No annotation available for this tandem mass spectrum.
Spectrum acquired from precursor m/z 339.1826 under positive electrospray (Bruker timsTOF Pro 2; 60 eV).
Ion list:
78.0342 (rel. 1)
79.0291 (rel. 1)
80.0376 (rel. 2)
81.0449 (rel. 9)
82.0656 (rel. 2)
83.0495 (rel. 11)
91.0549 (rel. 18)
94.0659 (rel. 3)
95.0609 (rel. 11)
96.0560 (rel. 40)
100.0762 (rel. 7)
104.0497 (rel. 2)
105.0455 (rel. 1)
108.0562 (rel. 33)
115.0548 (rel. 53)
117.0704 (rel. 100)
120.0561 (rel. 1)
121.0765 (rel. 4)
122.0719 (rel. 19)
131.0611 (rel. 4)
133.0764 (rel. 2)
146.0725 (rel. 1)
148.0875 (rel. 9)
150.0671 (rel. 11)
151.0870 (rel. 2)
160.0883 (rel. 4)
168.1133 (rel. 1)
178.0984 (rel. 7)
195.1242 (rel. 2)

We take [M+H]+, so the intact neutral weighs 339.1826 - 1.0073 = 338.1753 Da.
Against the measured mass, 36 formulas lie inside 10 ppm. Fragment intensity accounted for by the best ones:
C16H23FN4O3 -0.3 ppm, 100%
C19H22N4O2 +3.1 ppm, 100%
C16H26N4O2S -6.9 ppm, 100%
Result: C19H22N4O2 (+3.1 ppm, RDBE 11). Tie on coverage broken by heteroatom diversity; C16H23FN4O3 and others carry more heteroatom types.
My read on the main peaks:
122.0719 C6H8N3+, loss of C13H15NO2
117.0704 C9H9+, loss of C10H14N4O2
115.0548 C9H7+, loss of C10H16N4O2
108.0562 C5H6N3+, loss of C14H17NO2
96.0560 C4H6N3+, loss of C15H17NO2
95.0609 C5H7N2+, loss of C14H16N2O2
91.0549 C7H7+, loss of C12H16N4O2; benzyl/tropylium
Substructure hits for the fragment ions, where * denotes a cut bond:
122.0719 *CC(*)Nc1ccncn1
117.0704 *C1Cc2ccccc2C1
115.0548 *C1Cc2ccccc2C1
108.0562 *C(*)Nc1ccncn1
These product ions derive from O=C(NC1CCOCC1Nc1ccncn1)C1Cc2ccccc2C1, molecular formula C19H22N4O2.
Positional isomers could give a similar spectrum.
